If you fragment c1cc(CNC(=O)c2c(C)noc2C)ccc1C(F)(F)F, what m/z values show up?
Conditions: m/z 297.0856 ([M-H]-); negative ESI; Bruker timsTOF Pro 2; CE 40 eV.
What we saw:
- high (> 30 %): 96.0441 [C5H6NO-] 123.0194 [C5H3N2O2-] 138.0432 [C6H6N2O2-] 145.0282 [C7H4F3-]
- mid (5–30 %): 78.0353 [C5H4N-] 109.0414 180.0228 206.0408
Ion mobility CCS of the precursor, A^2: 176.4
